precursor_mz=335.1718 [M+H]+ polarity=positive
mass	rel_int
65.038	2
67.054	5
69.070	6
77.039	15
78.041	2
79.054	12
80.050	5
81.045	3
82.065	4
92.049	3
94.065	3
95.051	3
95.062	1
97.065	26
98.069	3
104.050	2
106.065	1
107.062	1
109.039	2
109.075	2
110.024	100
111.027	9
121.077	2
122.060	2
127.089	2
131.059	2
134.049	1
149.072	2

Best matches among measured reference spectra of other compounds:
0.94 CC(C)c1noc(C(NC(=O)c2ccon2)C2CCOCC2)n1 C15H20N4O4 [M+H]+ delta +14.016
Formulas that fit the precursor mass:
C16H22N4O4 (+1.3 ppm), C10H23N8O3P (+4.3 ppm), C15H25F2N2O2P (+7.0 ppm), C12H18N10O2 (+9.3 ppm); 34 CHNOPSFCl formulas within 10 ppm
Empirical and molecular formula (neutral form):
C16H22N4O4
Structure, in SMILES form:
Cc1cc(C(=O)NC(c2nc(C(C)C)no2)C2CCOCC2)no1
Which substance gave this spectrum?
5-methyl-N-[(oxan-4-yl)[3-(propan-2-yl)-1,2,4-oxadiazol-5-yl]methyl]-1,2-oxazole-3-carboxamide
Instrument:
Bruker timsTOF Pro 2
Energy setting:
60 eV
Collision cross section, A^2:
180.8
